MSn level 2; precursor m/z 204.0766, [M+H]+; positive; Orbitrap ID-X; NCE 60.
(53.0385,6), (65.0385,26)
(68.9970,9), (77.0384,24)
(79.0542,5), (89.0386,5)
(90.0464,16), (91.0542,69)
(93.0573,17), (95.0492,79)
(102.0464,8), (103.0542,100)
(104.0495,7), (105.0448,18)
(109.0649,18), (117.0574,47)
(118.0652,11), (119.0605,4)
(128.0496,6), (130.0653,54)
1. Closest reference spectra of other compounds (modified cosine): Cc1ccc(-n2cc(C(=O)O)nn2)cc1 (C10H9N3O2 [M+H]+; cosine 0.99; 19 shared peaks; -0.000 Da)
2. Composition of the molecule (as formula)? C10H9N3O2
3. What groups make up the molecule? carboxylic acid; benzene ring
4. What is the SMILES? O=C(O)c1cn(-c2cccc(C)c2)nn1
